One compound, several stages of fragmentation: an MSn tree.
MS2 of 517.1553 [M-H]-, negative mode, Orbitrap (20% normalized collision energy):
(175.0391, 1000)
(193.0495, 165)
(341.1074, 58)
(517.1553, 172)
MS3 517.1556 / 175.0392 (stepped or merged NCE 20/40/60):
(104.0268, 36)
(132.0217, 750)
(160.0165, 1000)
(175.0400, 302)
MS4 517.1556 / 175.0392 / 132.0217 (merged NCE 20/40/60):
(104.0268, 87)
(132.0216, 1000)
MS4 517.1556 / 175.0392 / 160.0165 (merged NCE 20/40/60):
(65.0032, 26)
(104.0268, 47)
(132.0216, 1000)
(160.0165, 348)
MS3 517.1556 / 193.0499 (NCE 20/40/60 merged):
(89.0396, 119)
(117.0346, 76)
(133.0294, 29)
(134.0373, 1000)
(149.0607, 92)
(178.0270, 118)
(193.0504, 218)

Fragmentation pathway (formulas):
C22H29O14-, minus C12H22O11 gives C10H7O3-, minus C2H3O gives C8H4O2-
C22H29O14-, minus C12H22O11 gives C10H7O3-, minus CH3 gives C9H4O3-
C22H29O14-, minus C12H20O10 gives C10H9O4-
Q: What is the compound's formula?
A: C22H30O14
Q: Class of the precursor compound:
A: Phenylpropanoids and polyketides > Cinnamic acids and derivatives > Hydroxycinnamic acids and derivatives
Q: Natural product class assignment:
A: Shikimates and Phenylpropanoids > Phenylpropanoids (C6-C3)
Q: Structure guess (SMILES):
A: COc1cc(C=CC(=O)OC2C(O)C(CO)OC2(CO)OC2OC(CO)C(O)C(O)C2O)ccc1O
Q: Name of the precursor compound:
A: Sibiricose A5
Q: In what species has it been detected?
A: Polygala tenuifolia, Polygala sibirica, Polygala arillata
